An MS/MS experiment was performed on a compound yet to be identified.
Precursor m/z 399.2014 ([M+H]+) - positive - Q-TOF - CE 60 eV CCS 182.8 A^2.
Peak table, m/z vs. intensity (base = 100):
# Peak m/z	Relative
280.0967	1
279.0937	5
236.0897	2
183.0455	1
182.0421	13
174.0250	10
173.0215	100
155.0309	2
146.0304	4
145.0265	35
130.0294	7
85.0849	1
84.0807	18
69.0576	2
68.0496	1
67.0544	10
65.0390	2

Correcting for [M+H]+, the parent compound comes out at 399.2014 - 1.0073 = 398.1941 Da.
Accurate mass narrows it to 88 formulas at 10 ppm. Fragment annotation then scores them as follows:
C15H27N8O3P -0.6 ppm, 99%
C14H23FN10O3 +0.7 ppm, 99%
C12H25F3N10S +1.2 ppm, 99%
C19H28F2N4OS -2.7 ppm, 97%
C19H25F3N4O2 +2.9 ppm, 99%
C19H25F3N4O2 and C15H27N8O3P tie on the fragments. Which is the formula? C19H25F3N4O2 (+2.9 ppm, RDBE 8).
Fragment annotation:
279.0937 C14H13F2N2O2+, loss of C5H13FN2
173.0215 C8H4F3O+, loss of C11H22N4O
145.0265 C7H4F3+, loss of C12H22N4O2
84.0807 C5H10N+, loss of C14H16F3N3O2; tetrahydropyridinium (piperidine type)
67.0544 C5H7+, loss of C14H19F3N4O2
Fragment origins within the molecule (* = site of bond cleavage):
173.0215 *C(=O)c1ccccc1C(F)(F)F
145.0265 *c1ccccc1C(F)(F)F
84.0807 *CC(N)C1CC1
67.0544 *CC(*)C1CC1
Note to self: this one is NC(CNC(=O)NC1CCN(C(=O)c2ccccc2C(F)(F)F)CC1)C1CC1, C19H25F3N4O2.
Stereochemistry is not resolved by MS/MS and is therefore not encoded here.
